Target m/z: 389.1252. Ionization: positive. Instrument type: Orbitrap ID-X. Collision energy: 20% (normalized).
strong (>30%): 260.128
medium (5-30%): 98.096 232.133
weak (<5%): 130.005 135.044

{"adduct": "[M+H]+", "formula": "C20H21ClN2O4", "name": "3-chloro-4-{[1-(2,3-dihydro-1,4-benzodioxine-2-carbonyl)piperidin-4-yl]methoxy}pyridine", "smiles": "O=C(C1COc2ccccc2O1)N1CCC(COc2ccncc2Cl)CC1"}
